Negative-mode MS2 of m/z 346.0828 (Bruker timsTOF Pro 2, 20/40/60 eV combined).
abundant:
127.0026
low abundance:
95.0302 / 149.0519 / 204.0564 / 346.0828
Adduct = [M-H]-
Candidate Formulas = C17H15F2N3OS (-0.9 ppm), C12H15F6N3S (+2.8 ppm), C16H23Cl2NOS (+6.7 ppm); 89 CHNOPSFCl formulas within 10 ppm
Formula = C17H15F2N3OS
Fragments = 149.0519 C8H6FN2-, 127.0026 C6H4FS-, 95.0302 C6H4F-
Name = N-[(5-fluoro-1-methyl-1H-1,3-benzodiazol-2-yl)methyl]-2-[(4-fluorophenyl)sulfanyl]acetamide
Smiles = Cn1c(CNC(=O)CSc2ccc(F)cc2)nc2cc(F)ccc21
